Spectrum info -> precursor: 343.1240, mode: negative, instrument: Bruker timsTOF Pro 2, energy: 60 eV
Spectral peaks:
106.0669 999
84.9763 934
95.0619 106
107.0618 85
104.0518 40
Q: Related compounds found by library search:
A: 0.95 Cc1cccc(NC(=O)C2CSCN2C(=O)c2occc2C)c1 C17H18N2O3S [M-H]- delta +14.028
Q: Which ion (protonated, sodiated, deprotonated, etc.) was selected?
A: [M-H]-
Q: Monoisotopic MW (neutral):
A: 344.1307
Q: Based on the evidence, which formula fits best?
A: C17H20N4O2S
Q: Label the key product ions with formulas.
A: 106.0669 C7H8N-; 95.0619 C5H7N2-; 84.9763 C3HOS-
Q: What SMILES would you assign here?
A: Cc1ccc(NC(=O)C2CSCN2C(=O)c2cc(C)nn2C)cc1
